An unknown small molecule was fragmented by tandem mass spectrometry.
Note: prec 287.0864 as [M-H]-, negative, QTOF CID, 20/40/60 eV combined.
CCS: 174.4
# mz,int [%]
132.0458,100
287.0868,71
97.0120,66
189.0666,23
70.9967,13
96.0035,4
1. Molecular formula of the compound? C15H16N2O2S
2. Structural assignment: c1cc(NC(=O)c2sccc2C)ccc1CC(=O)NC
